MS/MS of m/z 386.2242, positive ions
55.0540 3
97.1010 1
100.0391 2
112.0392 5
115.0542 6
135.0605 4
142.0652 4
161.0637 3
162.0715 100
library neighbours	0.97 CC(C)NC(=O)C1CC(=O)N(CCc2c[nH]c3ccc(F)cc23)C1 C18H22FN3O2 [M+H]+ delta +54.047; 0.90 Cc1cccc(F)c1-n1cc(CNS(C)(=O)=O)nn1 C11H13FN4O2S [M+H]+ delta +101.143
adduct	[M+H]+
neutral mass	385.2166
formula	C22H28FN3O2
precursor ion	C22H29FN3O2+
fragments	162.0715 C10H9FN+, 142.0652 C10H8N+, 115.0542 C9H7+, 112.0392 C5H6NO2+
smiles	c12ccc(F)cc1c(CCN1CC(C(=O)NC3CCCCCC3)CC1=O)c[nH]2
name	N-cycloheptyl-1-[2-(5-fluoro-1H-indol-3-yl)ethyl]-5-oxopyrrolidine-3-carboxamide
instrument	Orbitrap ID-X
collision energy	NCE 60
